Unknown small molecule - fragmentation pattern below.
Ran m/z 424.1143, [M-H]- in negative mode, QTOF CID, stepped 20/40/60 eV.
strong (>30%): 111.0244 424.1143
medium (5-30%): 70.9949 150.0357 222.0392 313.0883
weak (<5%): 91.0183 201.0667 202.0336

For [M-H]- the neutral molecule weighs 424.1143 + 1.0073 = 425.1216.
Of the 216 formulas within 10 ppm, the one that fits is C22H20FN3O3S (+1.5 ppm, RDBE 14).
Fragment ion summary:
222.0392 C11H9FNOS-, loss of C11H10N2O2
202.0336 C11H8NOS-, loss of C11H11FN2O2
201.0667 C11H9N2O2-, loss of C11H10FNOS
Substructures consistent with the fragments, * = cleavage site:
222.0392 *c1sc(COc2ccc(F)cc2)nc1C
202.0336 *c1ccc(OCc2nc(C)c(*)s2)cc1
201.0667 *C(=O)Nc1ccccc1N1CCCC1=O
Compound: Cc1nc(COc2ccc(F)cc2)sc1C(=O)Nc1ccccc1N1CCCC1=O; Formula: C22H20FN3O3S
